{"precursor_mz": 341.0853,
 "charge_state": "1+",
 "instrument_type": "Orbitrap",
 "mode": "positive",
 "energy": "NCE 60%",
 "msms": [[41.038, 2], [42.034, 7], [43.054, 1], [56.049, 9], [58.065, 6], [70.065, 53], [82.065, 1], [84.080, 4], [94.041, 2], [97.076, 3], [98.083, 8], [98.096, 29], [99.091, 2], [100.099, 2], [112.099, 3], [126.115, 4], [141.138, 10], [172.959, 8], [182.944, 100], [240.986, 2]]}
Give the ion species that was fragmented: [M+H]+
What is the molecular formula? C15H21BrN2O2
Elucidated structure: C1CN(C)CCN1CC(C)OC(=O)c1cccc(Br)c1
Compound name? 1-(4-methylpiperazin-1-yl)propan-2-yl 3-bromobenzoate
